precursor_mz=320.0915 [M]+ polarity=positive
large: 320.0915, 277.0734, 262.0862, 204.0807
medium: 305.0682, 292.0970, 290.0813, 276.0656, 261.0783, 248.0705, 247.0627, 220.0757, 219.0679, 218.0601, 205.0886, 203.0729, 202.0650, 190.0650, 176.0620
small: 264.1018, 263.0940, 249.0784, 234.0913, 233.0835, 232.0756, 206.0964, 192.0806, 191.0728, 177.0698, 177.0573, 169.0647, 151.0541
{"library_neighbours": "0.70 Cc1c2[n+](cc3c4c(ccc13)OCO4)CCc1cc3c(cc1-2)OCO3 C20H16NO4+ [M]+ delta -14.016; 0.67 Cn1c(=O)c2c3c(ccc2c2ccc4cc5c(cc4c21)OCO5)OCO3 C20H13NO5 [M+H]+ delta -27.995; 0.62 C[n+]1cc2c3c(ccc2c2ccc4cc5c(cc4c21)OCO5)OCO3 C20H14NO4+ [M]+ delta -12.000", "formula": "C19H14NO4+", "class": "Alkaloids and derivatives / Protoberberine alkaloids and derivatives", "np_class": "Alkaloids > Tyrosine alkaloids > Protoberberine alkaloids", "groups": "benzene ring, pyridine", "smiles": "c1c2c(cc3c1OCO3)-c1cc3cc4c(cc3c[n+]1CC2)OCO4", "name": "Pseudocoptisine", "reported_from": "Thalictrum przewalskii", "instrument": "Orbitrap ID-X, MSn scans merged into one pseudo-MS2", "collision_energy": "NCE 20/40/60/75 merged"}
